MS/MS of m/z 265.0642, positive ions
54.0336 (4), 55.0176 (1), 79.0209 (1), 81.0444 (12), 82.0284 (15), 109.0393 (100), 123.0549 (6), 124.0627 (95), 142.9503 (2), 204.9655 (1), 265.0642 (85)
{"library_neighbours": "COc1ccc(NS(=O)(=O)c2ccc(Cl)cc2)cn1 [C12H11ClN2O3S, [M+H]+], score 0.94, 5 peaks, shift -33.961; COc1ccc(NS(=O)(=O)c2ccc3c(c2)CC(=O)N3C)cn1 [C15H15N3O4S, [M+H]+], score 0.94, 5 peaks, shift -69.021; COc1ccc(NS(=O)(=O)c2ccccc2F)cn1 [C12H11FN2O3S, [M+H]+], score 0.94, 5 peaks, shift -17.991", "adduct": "[M+H]+", "formula": "C12H12N2O3S", "fragments": "124.0627 C6H8N2O+; 123.0549 C6H7N2O+; 109.0393 C5H5N2O+; 81.0444 C4H5N2+", "groups": "methoxy; sulfonamide; benzene ring; pyridine", "smiles": "COc1ccc(NS(=O)(=O)c2ccccc2)cn1", "instrument": "Orbitrap ID-X", "collision_energy": "merged NCE 20/30/60"}
